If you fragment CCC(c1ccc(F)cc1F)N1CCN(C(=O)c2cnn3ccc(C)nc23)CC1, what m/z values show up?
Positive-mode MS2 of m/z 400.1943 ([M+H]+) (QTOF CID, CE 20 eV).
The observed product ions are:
strong (>30%): 160.051 246.136 400.196
medium (5-30%): 127.036 155.067
